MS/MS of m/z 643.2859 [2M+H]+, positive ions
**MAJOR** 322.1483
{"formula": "C17H23NO3S", "fragments": "322.1483 C17H24NO3S+", "instrument": "Bruker timsTOF Pro 2", "collision_energy": "20 eV", "ccs": "243.0"}
